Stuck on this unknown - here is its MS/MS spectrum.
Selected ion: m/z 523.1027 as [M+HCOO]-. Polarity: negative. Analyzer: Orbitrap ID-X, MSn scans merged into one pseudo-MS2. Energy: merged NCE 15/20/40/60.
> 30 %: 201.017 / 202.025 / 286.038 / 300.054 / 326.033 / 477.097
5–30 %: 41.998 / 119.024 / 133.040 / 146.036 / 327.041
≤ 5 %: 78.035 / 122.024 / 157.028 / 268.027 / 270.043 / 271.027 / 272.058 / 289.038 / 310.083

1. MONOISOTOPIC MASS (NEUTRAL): 478.1044
2. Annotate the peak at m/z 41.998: CNO-
3. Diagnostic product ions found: 41.998 = cyanate
4. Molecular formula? C24H19ClN4O5
5. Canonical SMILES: O=C(Cn1c(=O)n(Cc2ccc(Cl)cc2)c(=O)c2ncccc21)Nc1ccc2c(c1)OCCO2
